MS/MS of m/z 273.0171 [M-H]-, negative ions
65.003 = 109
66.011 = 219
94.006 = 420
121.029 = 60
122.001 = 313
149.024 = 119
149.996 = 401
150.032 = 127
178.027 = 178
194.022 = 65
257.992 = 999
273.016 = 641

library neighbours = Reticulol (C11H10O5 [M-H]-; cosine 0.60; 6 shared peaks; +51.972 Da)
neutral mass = 274.0244
candidate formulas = C11H11ClO6 (-0.1 ppm), C13H10N2OS2 (+3.4 ppm), C12H12ClFO2S (+4.8 ppm); 30 CHNOPSFCl formulas within 5 ppm
formula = C11H11ClO6
fragments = 257.992 C10H7ClO6-; 178.027 C9H6O4-; 149.996 C7H2O4-; 122.001 C6H2O3-; 66.011 C4H2O-
class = Benzenoids > Benzene and substituted derivatives > Benzoic acids and derivatives
smiles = COc1c(O)c(Cl)c2c(c1O)C(=O)OC(C)C2O
instrument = Orbitrap ID-X, MSn scans merged into one pseudo-MS2
collision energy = NCE 20/30/40/60 merged
